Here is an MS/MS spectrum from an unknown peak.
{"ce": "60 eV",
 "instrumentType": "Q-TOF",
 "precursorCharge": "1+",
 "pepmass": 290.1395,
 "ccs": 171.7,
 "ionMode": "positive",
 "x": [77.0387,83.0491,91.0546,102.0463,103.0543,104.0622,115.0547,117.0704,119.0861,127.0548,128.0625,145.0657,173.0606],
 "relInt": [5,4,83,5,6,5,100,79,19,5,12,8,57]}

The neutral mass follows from [M+H]+ as 290.1395 - 1.0073 = 289.1322 Da.
Formula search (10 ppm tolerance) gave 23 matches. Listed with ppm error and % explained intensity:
C16H19NO4 +2.8 ppm, 100%
C14H16FN5O -5.8 ppm, 85%
C16H20ClN3 -8.1 ppm, 84%
m/z 173.0606 unexplained by C14H16FN5O; explained by C16H19NO4 as C11H9O2+.
Fragments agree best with C16H19NO4, which has 8 rings plus double bonds and a +2.8 ppm error.
Key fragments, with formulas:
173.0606 C11H9O2+, loss of C5H11NO2
145.0657 C10H9O+, loss of C6H11NO3
128.0625 C10H8+, loss of C6H12NO4
119.0861 C9H11+, loss of C7H9NO4
117.0704 C9H9+, loss of C7H11NO4
115.0547 C9H7+, loss of C7H13NO4
103.0543 C8H7+, loss of C8H13NO4
Proposed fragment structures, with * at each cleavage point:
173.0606 *C(=O)c1oc2c(C)cccc2c1C
145.0657 *c1oc2c(C)cccc2c1C
The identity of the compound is Cc1c(C(=O)NC2CC(O)C(O)C2)oc2c(C)cccc12, formula C16H19NO4.
